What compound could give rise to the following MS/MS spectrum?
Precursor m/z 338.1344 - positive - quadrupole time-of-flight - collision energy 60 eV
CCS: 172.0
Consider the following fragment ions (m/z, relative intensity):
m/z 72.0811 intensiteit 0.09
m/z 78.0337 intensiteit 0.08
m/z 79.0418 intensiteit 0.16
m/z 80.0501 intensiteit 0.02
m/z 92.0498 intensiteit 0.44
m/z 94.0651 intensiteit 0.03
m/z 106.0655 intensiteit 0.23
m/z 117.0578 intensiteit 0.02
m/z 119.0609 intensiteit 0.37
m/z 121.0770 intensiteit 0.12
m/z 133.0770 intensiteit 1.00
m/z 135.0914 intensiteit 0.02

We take [M+H]+, so the intact neutral weighs 338.1344 - 1.0073 = 337.1271 Da.
Taking C16H20FN3O2S from the 58 candidates at 10 ppm (+3.3 ppm error, RDBE 8).
Formulas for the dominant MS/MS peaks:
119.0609 C7H7N2+, loss of C9H14FNO2S
106.0655 C7H8N+, loss of C9H13FN2O2S
92.0498 C6H6N+, loss of C10H15FN2O2S
79.0418 C5H5N+, loss of C11H16FN2O2S
72.0811 C4H10N+, loss of C12H11FN2O2S
Portions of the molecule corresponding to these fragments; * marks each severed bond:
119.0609 *CN(*)Cc1ccccn1
92.0498 *Cc1ccccn1
79.0418 *c1ccccn1
72.0811 *CCN(C)C
In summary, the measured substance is CN(C)CCN(Cc1ccccn1)S(=O)(=O)c1cccc(F)c1, of composition C16H20FN3O2S.
